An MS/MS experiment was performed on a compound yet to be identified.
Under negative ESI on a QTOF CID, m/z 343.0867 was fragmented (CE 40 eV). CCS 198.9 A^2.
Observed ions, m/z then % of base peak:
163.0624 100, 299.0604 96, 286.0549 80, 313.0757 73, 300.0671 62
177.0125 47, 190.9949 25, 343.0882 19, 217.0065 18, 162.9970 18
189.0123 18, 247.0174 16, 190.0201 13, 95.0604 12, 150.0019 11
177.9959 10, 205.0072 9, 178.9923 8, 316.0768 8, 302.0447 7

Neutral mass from [M-H]-: 343.0867 + 1.0073 = 344.0940 Da.
Neutral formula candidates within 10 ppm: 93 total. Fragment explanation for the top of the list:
C14H18FN2O5P +0.7 ppm, 97%
C16H16N4O3S -1.0 ppm, 99%
C11H17ClN8OS +1.5 ppm, 99%
C10H17N8O2PS +2.0 ppm, 99%
C13H14F2N4O5 +2.2 ppm, 99%
Fragment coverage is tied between C16H16N4O3S and C13H14F2N4O5; the assignment is C16H16N4O3S (-1.0 ppm, RDBE 11).
What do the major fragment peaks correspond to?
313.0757 C15H13N4O2S-, loss of formaldehyde (CH2O)
299.0604 C14H11N4O2S-, loss of C2H4O
247.0174 C11H7N2O3S-, loss of C5H8N2
217.0065 C10H5N2O2S-, loss of C6H10N2O
189.0123 C9H5N2OS-, loss of C7H10N2O2
177.0125 C8H5N2OS-, loss of C8H10N2O2
162.9970 C7H3N2OS-, loss of C9H12N2O2
Which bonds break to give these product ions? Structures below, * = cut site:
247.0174 *C(=O)Nc1nc2cc3c(cc2s1)OCCCO3
ID: O1CCCOc2cc3sc(NC(=O)c4cc(C)nn4C)nc3cc21  FORMULA: C16H16N4O3S
